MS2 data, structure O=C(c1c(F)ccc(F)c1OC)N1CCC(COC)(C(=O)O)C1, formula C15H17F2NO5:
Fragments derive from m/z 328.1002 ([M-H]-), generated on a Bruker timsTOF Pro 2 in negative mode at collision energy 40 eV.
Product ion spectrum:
# w, below 5%
189.0230; 129.0158; 172.0570; 200.0524; 188.0506
# m, 5-30%
143.0310; 192.0266; 220.0571
# s, above 30% of base peak
113.0203; 93.0140; 216.0463; 217.0540
